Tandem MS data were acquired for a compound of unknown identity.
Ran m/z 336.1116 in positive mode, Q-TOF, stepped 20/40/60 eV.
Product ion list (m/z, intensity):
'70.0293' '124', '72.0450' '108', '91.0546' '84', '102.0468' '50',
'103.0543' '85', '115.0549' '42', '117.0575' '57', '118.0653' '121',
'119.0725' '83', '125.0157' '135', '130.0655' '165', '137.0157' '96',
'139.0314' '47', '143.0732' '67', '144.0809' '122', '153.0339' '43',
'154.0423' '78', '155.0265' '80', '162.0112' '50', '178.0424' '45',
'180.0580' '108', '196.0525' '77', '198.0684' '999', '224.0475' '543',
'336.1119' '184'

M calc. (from [M+H]+): 336.1116 - 1.0073 = 335.1043 Da
73 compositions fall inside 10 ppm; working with C16H18ClN3O3 (+2.0 ppm; RDBE 9).
Observed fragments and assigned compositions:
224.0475 C11H11ClNO2+, loss of C5H8N2O
198.0684 C10H13ClNO+, loss of C6H6N2O2
180.0580 C10H11ClN+, loss of C6H8N2O3
144.0809 C10H10N+, loss of C6H9ClN2O3
130.0655 C9H8N+, loss of C7H11ClN2O3
125.0157 C7H6Cl+, loss of C9H13N3O3; chlorobenzyl
118.0653 C8H8N+, loss of C8H11ClN2O3
72.0450 C3H6NO+, loss of C13H13ClN2O2
70.0293 C3H4NO+, loss of C13H15ClN2O2
Which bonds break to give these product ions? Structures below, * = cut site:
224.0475 *C(=O)N1CCOC(c2ccccc2Cl)C1
198.0684 *N1CCOC(c2ccccc2Cl)C1
125.0157 *C(*)c1ccccc1Cl
It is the C16H18ClN3O3 compound drawn as n1oc(C)c(NC(=O)N2CCOC(c3ccccc3Cl)C2)c1C.
